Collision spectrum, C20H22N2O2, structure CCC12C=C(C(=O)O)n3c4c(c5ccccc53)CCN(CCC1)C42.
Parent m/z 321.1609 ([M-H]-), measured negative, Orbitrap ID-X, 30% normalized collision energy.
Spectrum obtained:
123.081; 7
185.071; 14
277.170; 96
291.150; 5
309.160; 100
